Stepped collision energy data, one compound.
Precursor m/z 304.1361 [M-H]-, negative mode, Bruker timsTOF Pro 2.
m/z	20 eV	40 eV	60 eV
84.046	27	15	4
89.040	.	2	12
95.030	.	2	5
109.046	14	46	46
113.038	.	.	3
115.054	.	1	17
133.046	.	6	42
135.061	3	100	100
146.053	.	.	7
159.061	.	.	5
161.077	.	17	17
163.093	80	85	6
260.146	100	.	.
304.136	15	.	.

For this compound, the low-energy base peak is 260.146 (C16H19FNO-) and the high-energy base peak is 135.061 (C9H8F-).
Fragments: 260.146 C16H19FNO-; 163.093 C11H12F-; 161.077 C11H10F-; 135.061 C9H8F-; 133.046 C9H6F-; 115.054 C9H7-; 109.046 C7H6F-; 89.040 C7H5-
Formula: C17H20FNO3
Name: 1-{4-[(3-fluorophenyl)methyl]piperidine-1-carbonyl}cyclopropane-1-carboxylic acid
Smiles: O=C(O)C1(C(=O)N2CCC(Cc3cccc(F)c3)CC2)CC1
